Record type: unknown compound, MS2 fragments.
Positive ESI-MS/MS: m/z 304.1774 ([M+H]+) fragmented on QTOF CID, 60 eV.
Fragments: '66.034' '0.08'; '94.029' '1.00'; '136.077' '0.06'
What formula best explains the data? C15H21N5O2. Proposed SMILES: CC(C)n1cccc1C(=O)N1CCC(O)(Cn2ccnn2)C1.
